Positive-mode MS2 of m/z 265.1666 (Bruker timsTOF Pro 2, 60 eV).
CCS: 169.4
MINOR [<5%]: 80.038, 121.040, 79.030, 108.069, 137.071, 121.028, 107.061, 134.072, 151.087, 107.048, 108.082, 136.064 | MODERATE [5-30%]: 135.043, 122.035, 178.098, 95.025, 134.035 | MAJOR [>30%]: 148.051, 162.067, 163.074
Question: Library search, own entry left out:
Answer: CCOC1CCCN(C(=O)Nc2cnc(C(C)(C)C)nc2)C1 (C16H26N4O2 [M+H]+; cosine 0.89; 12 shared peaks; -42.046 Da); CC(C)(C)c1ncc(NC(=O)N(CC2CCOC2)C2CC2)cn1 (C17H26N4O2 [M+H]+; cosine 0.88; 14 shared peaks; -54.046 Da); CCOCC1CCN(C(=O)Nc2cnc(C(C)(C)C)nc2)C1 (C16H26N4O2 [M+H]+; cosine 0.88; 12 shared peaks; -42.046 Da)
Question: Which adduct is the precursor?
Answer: [M+H]+
Question: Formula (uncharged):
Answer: C13H20N4O2
Question: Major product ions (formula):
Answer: 162.067 C8H8N3O+, 148.051 C7H6N3O+, 122.035 C5H4N3O+
Question: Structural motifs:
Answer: urea, morpholine, pyrimidine
Question: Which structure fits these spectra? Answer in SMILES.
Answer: CC(C)(C)c1ncc(NC(=O)N2CCOCC2)cn1
Question: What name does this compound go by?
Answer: N-(2-tert-butylpyrimidin-5-yl)morpholine-4-carboxamide
